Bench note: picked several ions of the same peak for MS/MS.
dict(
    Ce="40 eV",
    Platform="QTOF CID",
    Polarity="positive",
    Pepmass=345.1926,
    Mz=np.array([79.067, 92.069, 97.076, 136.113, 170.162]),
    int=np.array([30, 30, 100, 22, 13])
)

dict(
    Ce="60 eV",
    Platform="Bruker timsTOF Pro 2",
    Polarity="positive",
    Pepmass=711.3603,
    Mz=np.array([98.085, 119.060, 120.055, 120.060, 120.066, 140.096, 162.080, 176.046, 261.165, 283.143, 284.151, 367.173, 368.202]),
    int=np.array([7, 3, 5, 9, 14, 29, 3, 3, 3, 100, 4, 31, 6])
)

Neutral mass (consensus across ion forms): 344.1853 from 345.1926 as [M+H]+, 344.1855 from 711.3603 as [2M+Na]+
{"formula": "C18H24N4O3", "fragments": "from the [2M+Na]+ precursor, 367.173 C18H24N4NaO3+, 176.046 C8H6N3O2+, 120.055 C6H6N3+, 119.060 C7H7N2+, 98.085 C5H10N2+", "smiles": "c1ccc(C)c(OCC(=O)N2CCN(C)C(c3nc(C)no3)C2)c1C", "name": "2-(2,6-dimethylphenoxy)-1-[4-methyl-3-(3-methyl-1,2,4-oxadiazol-5-yl)piperazin-1-yl]ethan-1-one"}
